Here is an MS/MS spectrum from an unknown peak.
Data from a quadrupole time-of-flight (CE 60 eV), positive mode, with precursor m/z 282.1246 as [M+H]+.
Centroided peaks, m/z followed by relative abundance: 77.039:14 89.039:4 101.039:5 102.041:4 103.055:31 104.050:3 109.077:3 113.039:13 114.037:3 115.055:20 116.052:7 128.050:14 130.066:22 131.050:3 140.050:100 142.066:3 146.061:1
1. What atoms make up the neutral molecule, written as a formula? C16H15N3O2
2. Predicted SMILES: Cc1cc(C)n(Cc2cc(C(=O)O)c3ccccc3n2)n1
